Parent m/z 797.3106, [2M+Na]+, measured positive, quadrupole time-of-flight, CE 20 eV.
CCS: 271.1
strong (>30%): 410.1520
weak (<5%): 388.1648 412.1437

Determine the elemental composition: C20H25N3O3S
